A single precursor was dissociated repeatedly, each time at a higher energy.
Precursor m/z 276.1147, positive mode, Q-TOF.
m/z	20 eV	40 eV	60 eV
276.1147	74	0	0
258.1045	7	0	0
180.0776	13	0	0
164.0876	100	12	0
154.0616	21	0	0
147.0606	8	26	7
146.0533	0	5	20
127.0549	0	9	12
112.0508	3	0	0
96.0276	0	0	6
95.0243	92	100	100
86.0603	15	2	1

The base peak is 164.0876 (C10H11FN+) when the collision energy is low and 95.0243 (C4H3N2O+) when it is high.
Identify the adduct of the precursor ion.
[M+H]+
Peak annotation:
180.0776 C8H10N3O2+, 164.0876 C10H11FN+, 154.0616 C6H8N3O2+, 147.0606 C10H8F+, 146.0533 C10H7F+, 95.0243 C4H3N2O+, 86.0603 C4H8NO+
So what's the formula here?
C14H14FN3O2
Inferred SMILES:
O=C(c1cn[nH]c1)N1CC(O)CC1c1ccc(F)cc1
